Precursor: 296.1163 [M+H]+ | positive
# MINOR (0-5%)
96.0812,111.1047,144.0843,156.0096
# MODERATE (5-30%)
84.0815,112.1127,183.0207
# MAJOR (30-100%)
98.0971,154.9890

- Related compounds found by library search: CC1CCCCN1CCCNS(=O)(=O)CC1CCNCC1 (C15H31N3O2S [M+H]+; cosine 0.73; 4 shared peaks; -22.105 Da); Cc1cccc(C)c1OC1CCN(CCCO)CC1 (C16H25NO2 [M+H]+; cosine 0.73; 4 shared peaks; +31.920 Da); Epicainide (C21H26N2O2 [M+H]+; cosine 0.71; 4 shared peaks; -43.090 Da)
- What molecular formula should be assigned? C10H16F3N5S
- Which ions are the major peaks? 144.0843 C7H14NS+, 112.1127 C7H14N+, 98.0971 C6H12N+, 84.0815 C5H10N+
- Do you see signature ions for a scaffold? 84.0815 = tetrahydropyridinium (piperidine type)
- Which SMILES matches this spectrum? FC(F)(F)Cn1nnnc1SCCN1CCCCC1
- MS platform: Bruker timsTOF Pro 2
- Collision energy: 40 eV
- Collision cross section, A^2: 157.5
